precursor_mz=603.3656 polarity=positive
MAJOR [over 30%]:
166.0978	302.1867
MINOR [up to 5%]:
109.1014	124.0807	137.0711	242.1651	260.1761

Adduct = [2M+H]+
Neutral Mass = 301.1790
Formula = C17H23N3O2
Fragments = 302.1867 C17H24N3O2+, 260.1761 C15H22N3O+, 166.0978 C8H12N3O+
Groups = lactam
Smiles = O=C1CC(c2noc(CC3CC4CCC3C4)n2)CN1C1CC1
Instrument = Bruker timsTOF Pro 2
Collision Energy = 20/40/60 eV combined
Ccs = 250.4
